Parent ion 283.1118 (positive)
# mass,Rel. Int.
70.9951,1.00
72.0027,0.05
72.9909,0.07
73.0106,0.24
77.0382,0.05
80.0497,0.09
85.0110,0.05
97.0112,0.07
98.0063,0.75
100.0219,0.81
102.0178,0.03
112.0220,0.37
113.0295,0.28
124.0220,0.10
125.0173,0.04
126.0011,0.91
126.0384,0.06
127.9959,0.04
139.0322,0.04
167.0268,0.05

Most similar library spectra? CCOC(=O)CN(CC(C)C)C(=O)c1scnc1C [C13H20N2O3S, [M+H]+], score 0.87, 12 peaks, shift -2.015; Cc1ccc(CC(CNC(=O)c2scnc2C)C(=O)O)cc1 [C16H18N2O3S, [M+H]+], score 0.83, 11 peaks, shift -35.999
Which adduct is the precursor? [M+H]+
Formula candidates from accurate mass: C13H16ClFN4 (-0.8 ppm), C13H18N2O3S (+2.5 ppm), C14H11FN6 (+5.7 ppm), C7H19N6O2PS (+6.2 ppm), C15H16F2O3 (-7.9 ppm); 30 CHNOPSFCl formulas within 10 ppm
What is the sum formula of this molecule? C13H18N2O3S
Detected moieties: ester; amide; methoxy; thiazole
Give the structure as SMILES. COC(=O)C(C)N(C(=O)c1scnc1C)C1CCC1
Instrument: Bruker timsTOF Pro 2
Which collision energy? 60 eV
CCS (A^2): 165.6
